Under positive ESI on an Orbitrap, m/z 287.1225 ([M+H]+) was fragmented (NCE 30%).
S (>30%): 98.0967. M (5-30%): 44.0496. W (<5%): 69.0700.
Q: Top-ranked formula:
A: C13H19FN2O2S
Q: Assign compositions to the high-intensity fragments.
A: 98.0967 C6H12N+; 44.0496 C2H6N+
Q: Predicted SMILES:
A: CN(C1CCCNCC1)S(=O)(=O)c1cccc(F)c1
